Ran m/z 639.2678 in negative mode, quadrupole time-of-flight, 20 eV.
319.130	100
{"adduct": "[2M-H]-", "formula": "C16H20N2O5", "precursor_ion": "C32H39N4O10-", "fragments": "319.130 C16H19N2O5-"}
